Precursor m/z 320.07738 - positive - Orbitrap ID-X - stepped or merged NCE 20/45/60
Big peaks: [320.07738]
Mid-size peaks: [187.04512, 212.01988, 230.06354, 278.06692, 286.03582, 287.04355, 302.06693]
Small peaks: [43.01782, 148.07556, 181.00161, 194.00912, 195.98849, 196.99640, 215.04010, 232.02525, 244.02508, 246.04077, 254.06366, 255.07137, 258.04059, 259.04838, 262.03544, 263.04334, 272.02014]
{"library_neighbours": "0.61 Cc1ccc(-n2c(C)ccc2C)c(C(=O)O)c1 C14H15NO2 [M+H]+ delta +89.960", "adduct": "[M+H]+", "formula": "C16H17NO2S2", "fragments": "302.06693 C16H16NOS2+, 287.04355 C15H13NOS2+, 212.01988 C9H10NOS2+", "groups": "ketone, methoxy, thioether, benzene ring, pyridine", "smiles": "COc1ccc(-n2c(C)cc(SC)c(C(C)=O)c2=S)cc1"}
